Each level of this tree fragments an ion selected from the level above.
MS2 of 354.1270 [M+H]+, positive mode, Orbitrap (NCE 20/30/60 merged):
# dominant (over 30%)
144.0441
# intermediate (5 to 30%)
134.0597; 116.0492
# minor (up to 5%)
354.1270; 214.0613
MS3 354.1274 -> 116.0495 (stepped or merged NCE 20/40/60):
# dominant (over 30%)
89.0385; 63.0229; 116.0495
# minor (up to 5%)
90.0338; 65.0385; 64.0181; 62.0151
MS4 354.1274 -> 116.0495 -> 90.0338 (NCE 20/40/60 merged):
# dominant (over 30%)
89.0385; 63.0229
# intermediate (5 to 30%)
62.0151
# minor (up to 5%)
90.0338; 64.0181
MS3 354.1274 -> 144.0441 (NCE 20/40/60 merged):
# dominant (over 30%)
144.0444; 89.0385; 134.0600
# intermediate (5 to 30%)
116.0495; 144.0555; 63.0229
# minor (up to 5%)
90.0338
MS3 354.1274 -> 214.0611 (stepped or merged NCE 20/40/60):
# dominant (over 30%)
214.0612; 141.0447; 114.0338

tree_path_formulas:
C19H20N3O2S+ -(C11H14N2O2S)-> C8H6N+ -(C2H2)-> C6H4N+
C19H20N3O2S+ -(C10H14N2OS)-> C9H6NO+
1. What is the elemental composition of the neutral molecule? C19H19N3O2S
2. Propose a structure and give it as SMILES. O=C(Cc1ccsc1)NC1CCN(C(=O)c2ccc3cc[nH]c3c2)C1
